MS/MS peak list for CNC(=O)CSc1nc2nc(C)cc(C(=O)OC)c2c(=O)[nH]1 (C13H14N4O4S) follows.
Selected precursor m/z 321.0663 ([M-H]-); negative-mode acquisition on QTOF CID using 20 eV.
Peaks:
ion 247.0838: 100
ion 264.0443: 7
ion 290.0234: 13
ion 321.0659: 30
Ion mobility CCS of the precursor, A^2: 174.0
